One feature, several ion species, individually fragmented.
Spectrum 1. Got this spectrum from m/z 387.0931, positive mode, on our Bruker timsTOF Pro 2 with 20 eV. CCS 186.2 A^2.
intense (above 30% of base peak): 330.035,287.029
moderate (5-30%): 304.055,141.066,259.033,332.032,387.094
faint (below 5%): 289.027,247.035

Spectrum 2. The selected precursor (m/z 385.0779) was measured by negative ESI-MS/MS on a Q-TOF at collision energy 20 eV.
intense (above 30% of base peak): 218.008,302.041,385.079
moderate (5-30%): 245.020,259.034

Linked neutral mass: 386.0858 from 387.0931 as [M+H]+; 386.0852 from 385.0779 as [M-H]-
Question: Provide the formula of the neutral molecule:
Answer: C18H15FN4O3S
Question: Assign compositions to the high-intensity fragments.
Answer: from the [M+H]+ precursor, 330.035 C15H9FN3O3S+, 304.055 C14H11FN3O2S+, 287.029 C14H8FN2O2S+, 259.033 C13H8FN2OS+, 247.035 C12H8FN2OS+
Question: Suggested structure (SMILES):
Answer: C=CCNC(=O)NC(=O)COc1ncnc2scc(-c3ccc(F)cc3)c12
